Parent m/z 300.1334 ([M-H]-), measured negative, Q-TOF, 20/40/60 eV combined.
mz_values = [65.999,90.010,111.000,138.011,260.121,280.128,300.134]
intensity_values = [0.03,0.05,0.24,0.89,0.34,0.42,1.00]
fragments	280.128 C14H16F2N3O-; 260.121 C14H15FN3O-; 138.011 C5HFN3O-; 90.010 C4N3-
neutral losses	FH (hydrogen fluoride) to 280.128
formula	C14H18F3N3O
groups	amide; pyrazole; trifluoromethyl
name	2-cyclohexyl-N-[3-(trifluoromethyl)-1H-pyrazol-4-yl]cyclopropane-1-carboxamide
smiles	O=C(Nc1c[nH]nc1C(F)(F)F)C1CC1C1CCCCC1
